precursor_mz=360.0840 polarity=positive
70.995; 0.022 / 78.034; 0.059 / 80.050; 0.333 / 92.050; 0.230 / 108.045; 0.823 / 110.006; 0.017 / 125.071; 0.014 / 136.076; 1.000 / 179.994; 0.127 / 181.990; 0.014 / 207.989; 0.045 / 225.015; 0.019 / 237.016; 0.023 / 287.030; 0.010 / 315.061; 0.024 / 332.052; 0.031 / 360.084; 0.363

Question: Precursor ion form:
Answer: [M+H]+
Question: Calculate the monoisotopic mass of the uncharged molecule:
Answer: 359.0762
Question: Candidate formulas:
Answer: C17H17N3O2S2 (+1.4 ppm), C12H12F3N7OS (-2.5 ppm), C12H9F4N7O2 (+3.7 ppm), C16H13N3O7 (+3.8 ppm), C9H19ClF4N3O3P (-6.0 ppm); 117 CHNOPSFCl formulas within 10 ppm
Question: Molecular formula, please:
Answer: C17H17N3O2S2
Question: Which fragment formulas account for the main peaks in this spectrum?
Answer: 179.994 C8H6NS2+; 136.076 C8H10NO+; 108.045 C6H6NO+; 92.050 C6H6N+; 80.050 C5H6N+
Question: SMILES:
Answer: CCOc1ncccc1CNC(=O)Cc1csc(-c2ccsc2)n1
Question: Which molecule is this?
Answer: N-[(2-ethoxypyridin-3-yl)methyl]-2-[2-(thiophen-3-yl)-1,3-thiazol-4-yl]acetamide
Question: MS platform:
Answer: Bruker timsTOF Pro 2
Question: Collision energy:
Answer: stepped 20/40/60 eV
Question: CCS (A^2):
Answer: 188.5
